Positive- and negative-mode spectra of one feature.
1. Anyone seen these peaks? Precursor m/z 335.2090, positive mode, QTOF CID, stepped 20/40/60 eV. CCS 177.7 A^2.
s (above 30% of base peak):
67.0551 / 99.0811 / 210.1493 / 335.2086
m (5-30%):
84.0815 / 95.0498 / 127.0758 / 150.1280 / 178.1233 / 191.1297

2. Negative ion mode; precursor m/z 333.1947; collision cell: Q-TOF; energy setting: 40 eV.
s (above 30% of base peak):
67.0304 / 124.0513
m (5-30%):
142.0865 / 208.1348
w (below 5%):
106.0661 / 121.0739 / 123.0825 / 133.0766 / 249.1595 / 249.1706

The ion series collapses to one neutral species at 334.2017 from 335.2090 as [M+H]+; 334.2020 from 333.1947 as [M-H]-.
Neutral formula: C17H26N4O3. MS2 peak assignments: from the [M+H]+ precursor, 210.1493 C12H20NO2+, 191.1297 C10H15N4+, 127.0758 C7H11O2+, 99.0811 C6H11O+, 67.0551 C5H7+. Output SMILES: C1CCC1(COC)C(=O)N1CCCC(n2ccc(C(=O)NC)n2)C1.
